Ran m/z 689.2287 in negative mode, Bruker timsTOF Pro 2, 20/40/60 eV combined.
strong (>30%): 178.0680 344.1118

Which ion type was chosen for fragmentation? [2M-H]-. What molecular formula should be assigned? C19H17F2NO3. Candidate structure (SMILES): O=C(O)C(CNC(=O)C1CCc2cc(F)ccc21)c1ccc(F)cc1. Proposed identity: 3-[(5-fluoro-2,3-dihydro-1H-inden-1-yl)formamido]-2-(4-fluorophenyl)propanoic acid.
